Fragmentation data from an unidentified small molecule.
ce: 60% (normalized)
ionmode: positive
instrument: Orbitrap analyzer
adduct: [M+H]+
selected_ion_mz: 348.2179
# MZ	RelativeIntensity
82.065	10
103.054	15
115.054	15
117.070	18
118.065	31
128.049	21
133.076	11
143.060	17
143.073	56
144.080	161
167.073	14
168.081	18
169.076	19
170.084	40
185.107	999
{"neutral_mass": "347.2110", "precursor_ion": "C21H26N5+", "formula": "C21H25N5", "groups": "tertiary amine, aniline nitrogen, benzene ring, pyridine, piperazine, pyrazole", "smiles": "Cc1nn(-c2ccccc2)c(C)c1CN1CCN(c2ccccn2)CC1", "name": "1-[(3,5-DIMETHYL-1-PHENYL-1H-PYRAZOL-4-YL)METHYL]-4-(PYRIDIN-2-YL)PIPERAZINE"}
